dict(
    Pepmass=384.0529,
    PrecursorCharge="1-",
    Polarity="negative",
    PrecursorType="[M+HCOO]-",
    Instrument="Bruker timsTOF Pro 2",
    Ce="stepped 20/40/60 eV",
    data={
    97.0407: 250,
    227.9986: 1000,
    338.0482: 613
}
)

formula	C15H15Cl2N3O2
name	2-(2,3-dichlorophenyl)-N-[2-(3-methyl-1,2,4-oxadiazol-5-yl)ethyl]cyclopropane-1-carboxamide
smiles	Cc1noc(CCNC(=O)C2CC2c2cccc(Cl)c2Cl)n1
